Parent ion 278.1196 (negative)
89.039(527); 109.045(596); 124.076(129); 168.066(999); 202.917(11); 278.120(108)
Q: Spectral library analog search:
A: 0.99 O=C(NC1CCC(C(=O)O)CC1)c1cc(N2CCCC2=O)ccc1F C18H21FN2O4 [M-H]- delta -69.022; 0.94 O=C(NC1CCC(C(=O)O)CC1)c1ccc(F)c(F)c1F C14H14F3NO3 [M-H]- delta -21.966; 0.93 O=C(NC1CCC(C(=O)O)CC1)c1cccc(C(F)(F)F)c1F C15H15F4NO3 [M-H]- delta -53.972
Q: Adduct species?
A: [M-H]-
Q: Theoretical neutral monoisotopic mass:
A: 279.1271
Q: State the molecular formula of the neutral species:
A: C15H18FNO3
Q: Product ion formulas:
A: 168.066 C8H10NO3-, 124.076 C7H10NO-, 109.045 C7H6F-, 89.039 C7H5-
Q: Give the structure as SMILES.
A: Cc1ccc(F)c(C(=O)NC2CCC(C(=O)O)CC2)c1
Q: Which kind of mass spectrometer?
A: Bruker timsTOF Pro 2
Q: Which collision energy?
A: 40 eV
Q: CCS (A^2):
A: 174.4
